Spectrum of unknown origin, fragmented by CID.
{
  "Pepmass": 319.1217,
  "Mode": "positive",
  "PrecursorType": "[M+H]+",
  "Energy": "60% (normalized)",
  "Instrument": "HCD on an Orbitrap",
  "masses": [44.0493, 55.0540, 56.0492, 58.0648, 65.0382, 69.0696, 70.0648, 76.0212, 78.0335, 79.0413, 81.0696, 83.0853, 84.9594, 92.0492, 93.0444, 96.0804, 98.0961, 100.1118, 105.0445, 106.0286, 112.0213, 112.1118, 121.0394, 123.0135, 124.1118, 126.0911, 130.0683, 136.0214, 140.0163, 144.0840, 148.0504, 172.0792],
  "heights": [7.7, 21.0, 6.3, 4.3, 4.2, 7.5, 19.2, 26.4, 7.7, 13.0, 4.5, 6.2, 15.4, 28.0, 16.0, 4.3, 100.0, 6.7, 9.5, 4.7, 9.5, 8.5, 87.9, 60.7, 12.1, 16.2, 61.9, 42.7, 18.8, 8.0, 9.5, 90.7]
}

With [M+H]+ as the ion type, we get M = 319.1217 - 1.0073 = 318.1144.
My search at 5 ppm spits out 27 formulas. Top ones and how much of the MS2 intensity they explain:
C10H19ClN8S +0.7 ppm, 71%
C12H16F2N4O4 +1.5 ppm, 55%
C15H18N4O2S -2.0 ppm, 86%
C10H18F4N4OS +2.1 ppm, 55%
C17H19ClN2O2 +2.9 ppm, 54%
With C15H18N4O2S, the peak at m/z 126.0911 becomes C7H12NO+; with C10H19ClN8S it stays unassigned.
Top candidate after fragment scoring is C15H18N4O2S at -2.0 ppm with RDBE 9.
Assign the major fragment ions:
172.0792 C8H14NOS+, loss of C7H5N3O
130.0683 C6H12NS+, loss of C9H7N3O2
126.0911 C7H12NO+, loss of C8H7N3OS
123.0135 C6H5NS+, loss of C9H14N3O2
98.0961 C6H12N+, loss of C9H7N3O2S
92.0492 C6H6N+, loss of C9H13N3O2S
76.0212 C2H6NS+, loss of C13H13N3O2
70.0648 C4H8N+, loss of C11H11N3O2S
55.0540 C4H7+, loss of C11H12N4O2S
Assigned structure O=C(CSc1nnc(-c2ccncc2)o1)N1CCCCCC1; molecular formula C15H18N4O2S.
